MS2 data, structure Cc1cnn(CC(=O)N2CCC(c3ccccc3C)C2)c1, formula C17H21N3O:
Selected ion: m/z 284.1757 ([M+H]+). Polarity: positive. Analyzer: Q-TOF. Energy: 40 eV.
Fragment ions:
strong (>30%): 95.0606 [C5H7N2+] 105.0702 [C8H9+] 145.1016 [C11H13+]
medium (5-30%): 117.0703 [C9H9+] 130.0779 [C10H10+] 143.0859 [C11H11+] 174.1280 [C12H16N+]
weak (<5%): 68.0495 [C4H6N+] 91.0545 [C7H7+] 128.0622 [C10H8+] 129.0695 [C10H9+] 160.1118 [C11H14N+]
Collision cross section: 172.5
